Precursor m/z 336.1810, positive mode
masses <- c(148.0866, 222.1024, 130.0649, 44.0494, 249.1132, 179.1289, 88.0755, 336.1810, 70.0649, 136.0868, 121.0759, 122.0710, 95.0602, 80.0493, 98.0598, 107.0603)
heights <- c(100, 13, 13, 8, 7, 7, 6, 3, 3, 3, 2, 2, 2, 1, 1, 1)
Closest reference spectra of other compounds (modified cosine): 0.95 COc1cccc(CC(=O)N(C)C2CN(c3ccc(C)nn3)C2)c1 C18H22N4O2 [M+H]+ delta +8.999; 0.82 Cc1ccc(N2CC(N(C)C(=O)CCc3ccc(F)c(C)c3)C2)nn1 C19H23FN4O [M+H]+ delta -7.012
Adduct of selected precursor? [M+H]+
Possible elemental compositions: C19H29NS2 (-1.2 ppm), C16H27F2NO2S (+2.0 ppm), C15H26FNO6 (-2.1 ppm), C11H22F5N5O (-2.2 ppm), C19H21N5O (-2.6 ppm); 13 CHNOPSFCl formulas within 5 ppm
Formula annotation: C19H21N5O
Deduce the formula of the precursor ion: C19H22N5O+
Peak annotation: 222.1024 C14H12N3+, 179.1289 C9H15N4+, 148.0866 C8H10N3+, 130.0649 C9H8N+, 44.0494 C2H6N+
Are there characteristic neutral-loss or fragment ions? 130.0649 = indolylmethyl (quinolinium)
In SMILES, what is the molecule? Cc1ccc(N2CC(N(C)C(=O)Cc3c[nH]c4ccccc34)C2)nn1
Library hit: 2-(1H-indol-3-yl)-N-methyl-N-[1-(6-methylpyridazin-3-yl)azetidin-3-yl]acetamide
Which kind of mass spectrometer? Orbitrap ID-X
Collision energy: NCE 45
